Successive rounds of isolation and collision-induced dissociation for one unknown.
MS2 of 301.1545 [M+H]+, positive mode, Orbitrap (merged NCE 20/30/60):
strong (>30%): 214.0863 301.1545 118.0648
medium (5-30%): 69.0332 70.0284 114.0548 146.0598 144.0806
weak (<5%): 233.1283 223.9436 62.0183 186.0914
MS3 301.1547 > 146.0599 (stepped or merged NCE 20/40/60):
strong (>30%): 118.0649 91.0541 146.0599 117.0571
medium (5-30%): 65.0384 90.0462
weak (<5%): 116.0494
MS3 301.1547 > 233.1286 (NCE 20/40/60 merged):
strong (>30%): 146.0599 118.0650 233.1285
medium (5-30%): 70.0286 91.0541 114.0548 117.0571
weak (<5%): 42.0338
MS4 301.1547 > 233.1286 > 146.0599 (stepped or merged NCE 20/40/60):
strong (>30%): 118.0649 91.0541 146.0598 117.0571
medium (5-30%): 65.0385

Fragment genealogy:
C17H21N2O3+ -(C8H13NO2)-> C9H8NO+
C17H21N2O3+ -(C4H4O)-> C13H17N2O2+ -(C4H9NO)-> C9H8NO+
Formula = C17H20N2O3
Smiles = O=C(c1cccc2c1CCN2C(=O)C1CC1)N1CCOCC1
